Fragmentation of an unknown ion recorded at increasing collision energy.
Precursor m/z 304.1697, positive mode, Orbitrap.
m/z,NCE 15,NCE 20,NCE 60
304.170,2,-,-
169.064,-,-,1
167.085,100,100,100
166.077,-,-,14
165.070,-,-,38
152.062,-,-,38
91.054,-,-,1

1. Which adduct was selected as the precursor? [M+H]+
2. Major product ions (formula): 167.085 C13H11+, 166.077 C13H10+, 165.070 C13H9+
3. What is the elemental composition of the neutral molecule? C21H21NO
4. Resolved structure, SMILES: COc1ccccc1CNC(c1ccccc1)c1ccccc1
